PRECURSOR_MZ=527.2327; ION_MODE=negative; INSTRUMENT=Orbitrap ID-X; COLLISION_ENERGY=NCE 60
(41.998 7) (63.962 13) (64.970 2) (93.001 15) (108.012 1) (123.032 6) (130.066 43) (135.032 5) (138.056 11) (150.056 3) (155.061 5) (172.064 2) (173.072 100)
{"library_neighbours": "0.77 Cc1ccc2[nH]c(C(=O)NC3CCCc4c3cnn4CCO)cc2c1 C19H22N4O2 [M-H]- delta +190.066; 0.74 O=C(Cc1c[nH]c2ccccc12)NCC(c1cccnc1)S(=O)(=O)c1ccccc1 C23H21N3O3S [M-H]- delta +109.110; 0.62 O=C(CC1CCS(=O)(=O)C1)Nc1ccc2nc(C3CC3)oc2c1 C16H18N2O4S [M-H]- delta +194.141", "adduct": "[M-H]-", "candidate_formulas": "C27H36N4O5S (-1.3 ppm), C19H34F6N4O6 (+3.3 ppm), C24H37FN4O6S (-3.4 ppm); 171 CHNOPSFCl formulas within 5 ppm", "formula": "C27H36N4O5S", "fragments": "173.072 C10H9N2O-; 155.061 C10H7N2-; 138.056 C7H8NO2-; 130.066 C9H8N-; 123.032 C6H5NO2-; 93.001 C2H5O2S-; 63.962 O2S-; 41.998 CNO-", "rdbe": "12", "class": "Indolecarboxylic acids and derivatives", "groups": "amide, methoxy, sulfonamide, benzene ring, pyridine, indole, piperidine", "smiles": "CCS(=O)(=O)N1CCC(C(C)n2c(C)c(C(=O)NCc3c(OC)cc(C)[nH]c3=O)c3ccccc32)CC1"}
